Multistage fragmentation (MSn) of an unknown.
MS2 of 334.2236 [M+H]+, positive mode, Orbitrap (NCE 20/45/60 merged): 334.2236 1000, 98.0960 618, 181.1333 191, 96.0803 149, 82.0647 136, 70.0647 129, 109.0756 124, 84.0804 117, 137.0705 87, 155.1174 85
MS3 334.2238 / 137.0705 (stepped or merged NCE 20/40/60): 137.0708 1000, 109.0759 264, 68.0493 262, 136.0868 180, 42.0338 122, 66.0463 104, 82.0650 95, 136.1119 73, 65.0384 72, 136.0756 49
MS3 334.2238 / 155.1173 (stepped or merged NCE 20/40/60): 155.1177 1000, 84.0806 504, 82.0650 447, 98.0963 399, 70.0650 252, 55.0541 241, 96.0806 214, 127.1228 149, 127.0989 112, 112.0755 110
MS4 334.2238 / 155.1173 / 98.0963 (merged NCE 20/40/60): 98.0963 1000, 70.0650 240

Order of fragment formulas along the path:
C17H28N5O2+, minus C10H19N3O gives C7H9N2O+
C17H28N5O2+, minus C9H13N3O gives C8H15N2O+, minus C2H3NO gives C6H12N+
What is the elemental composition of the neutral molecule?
C17H27N5O2
Can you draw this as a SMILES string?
CCN1CCCC(N2CC(NC(=O)Cc3cc(C)nn3C)C2)C1=O
